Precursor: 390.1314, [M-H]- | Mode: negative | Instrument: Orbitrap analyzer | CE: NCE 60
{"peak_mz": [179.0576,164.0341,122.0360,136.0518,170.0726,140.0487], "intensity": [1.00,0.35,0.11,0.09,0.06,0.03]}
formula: C19H17N7O3
smiles: Cn1c(=O)c2c(ncn2CC(=O)Nc2ccc(-c3ccccc3)nn2)n(C)c1=O
